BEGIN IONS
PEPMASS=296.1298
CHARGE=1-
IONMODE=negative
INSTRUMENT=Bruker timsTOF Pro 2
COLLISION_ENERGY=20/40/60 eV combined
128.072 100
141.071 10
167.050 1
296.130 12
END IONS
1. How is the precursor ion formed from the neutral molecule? [M-H]-
2. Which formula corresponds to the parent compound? C18H19NO3
3. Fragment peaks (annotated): 141.071 C11H9-, 128.072 C6H10NO2-
4. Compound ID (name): 3-methyl-1-[2-(naphthalen-1-yl)acetyl]pyrrolidine-3-carboxylic acid
5. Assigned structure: CC1(C(=O)O)CCN(C(=O)Cc2cccc3ccccc23)C1
